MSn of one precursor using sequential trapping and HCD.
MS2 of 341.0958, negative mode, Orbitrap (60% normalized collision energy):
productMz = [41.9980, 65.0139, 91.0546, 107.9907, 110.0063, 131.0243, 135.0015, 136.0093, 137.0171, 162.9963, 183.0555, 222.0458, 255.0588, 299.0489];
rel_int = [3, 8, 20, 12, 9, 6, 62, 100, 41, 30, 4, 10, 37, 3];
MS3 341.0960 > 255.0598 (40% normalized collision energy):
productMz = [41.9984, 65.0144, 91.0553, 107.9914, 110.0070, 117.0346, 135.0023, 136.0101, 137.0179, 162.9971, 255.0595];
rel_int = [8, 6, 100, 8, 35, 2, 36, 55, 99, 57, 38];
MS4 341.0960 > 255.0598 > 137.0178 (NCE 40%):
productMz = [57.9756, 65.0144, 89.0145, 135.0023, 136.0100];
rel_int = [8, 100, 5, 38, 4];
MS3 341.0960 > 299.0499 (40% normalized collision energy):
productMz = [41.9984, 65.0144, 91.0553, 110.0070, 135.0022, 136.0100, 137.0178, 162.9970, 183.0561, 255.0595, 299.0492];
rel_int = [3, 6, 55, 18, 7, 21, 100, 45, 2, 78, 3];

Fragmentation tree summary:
C18H17N2O3S- -(C4H6O2)-> C14H11N2OS- -(C8H6O)-> C6H5N2S-
C18H17N2O3S- -(C3H6)-> C15H11N2O3S-
Give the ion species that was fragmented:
[M-H]-
Top-ranked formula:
C18H18N2O3S
Write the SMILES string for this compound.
C(=O)(Cc1ccccc1)Nc1sc(C(=O)OC(C)C)c(C)c1C#N
